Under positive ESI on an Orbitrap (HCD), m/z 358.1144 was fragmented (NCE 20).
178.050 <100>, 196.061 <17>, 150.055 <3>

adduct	[M+H]+
candidate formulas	C12H20FNO10 (0.0 ppm), C15H23Cl2F2NO2 (-0.7 ppm), C15H19NO9 (+3.2 ppm); 45 CHNOPSFCl formulas within 5 ppm
formula	C15H19NO9
fragments	196.061 C9H10NO4+, 178.050 C9H8NO3+, 150.055 C8H8NO2+
neutral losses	C6H10O5 (an anhydrohexose) to 196.061; C6H12O6 (a hexose) to 178.050
class	Carbohydrates and carbohydrate conjugates
name	(2S,3R,4S,5S,6R)-2-[[(2R)-3-hydroxy-7-methoxy-2H-1,4-benzoxazin-2-yl]oxy]-6-(hydroxymethyl)oxane-3,4,5-triol
smiles	COc1ccc2c(c1)OC(OC1OC(CO)C(O)C(O)C1O)C(=O)N2
main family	Poaceae
